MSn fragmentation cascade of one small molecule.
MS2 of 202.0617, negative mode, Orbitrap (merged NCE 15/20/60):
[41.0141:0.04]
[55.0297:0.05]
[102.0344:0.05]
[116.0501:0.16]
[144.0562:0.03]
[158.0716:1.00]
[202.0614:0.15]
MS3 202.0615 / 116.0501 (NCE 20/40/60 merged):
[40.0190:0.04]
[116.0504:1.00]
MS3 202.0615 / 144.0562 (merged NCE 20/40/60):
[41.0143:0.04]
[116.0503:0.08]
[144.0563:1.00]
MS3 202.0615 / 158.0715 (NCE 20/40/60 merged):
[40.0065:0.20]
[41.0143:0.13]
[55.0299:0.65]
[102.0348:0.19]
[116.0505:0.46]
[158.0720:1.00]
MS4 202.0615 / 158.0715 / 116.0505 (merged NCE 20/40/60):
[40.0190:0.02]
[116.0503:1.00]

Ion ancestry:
C10H8N3O2-, minus C2H2O2 gives C8H6N3-
C10H8N3O2-, minus CO2 gives C9H8N3-, minus CH2N2 gives C8H6N-
ADDUCT	[M-H]-
FORMULA	C10H9N3O2
SMILES	O=C(O)Cn1cnc(-c2ccccc2)n1
NAME	2-(3-phenyl-1H-1,2,4-triazol-1-yl)acetic acid
